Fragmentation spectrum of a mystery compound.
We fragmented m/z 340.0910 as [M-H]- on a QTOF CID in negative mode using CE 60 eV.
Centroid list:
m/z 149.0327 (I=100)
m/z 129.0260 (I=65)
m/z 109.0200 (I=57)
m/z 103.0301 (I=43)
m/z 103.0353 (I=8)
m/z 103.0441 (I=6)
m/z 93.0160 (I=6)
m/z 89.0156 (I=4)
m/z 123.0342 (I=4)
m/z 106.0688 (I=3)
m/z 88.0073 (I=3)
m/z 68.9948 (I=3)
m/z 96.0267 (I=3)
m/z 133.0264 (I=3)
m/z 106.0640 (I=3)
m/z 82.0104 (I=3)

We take [M-H]-, so the intact neutral weighs 340.0910 + 1.0073 = 341.0983 Da.
Accurate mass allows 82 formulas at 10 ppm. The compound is C15H14F3N3O3 (-1.3 ppm, 9 rings plus double bonds).
Peak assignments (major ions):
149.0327 C5H4F3N2-, loss of C10H9NO3
129.0260 C5H3F2N2-, loss of C10H10FNO3
109.0200 C5H2FN2-, loss of C10H11F2NO3
103.0301 C6H3N2-, loss of C9H10F3NO3
68.9948 CF3-, loss of C14H13N3O3
Parts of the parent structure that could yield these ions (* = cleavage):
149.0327 *n1cc(C)c(C(F)(F)F)n1
68.9948 *C(F)(F)F
Output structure Cc1cn(CC(=O)Nc2cccc(CC(=O)O)c2)nc1C(F)(F)F, formula C15H14F3N3O3.
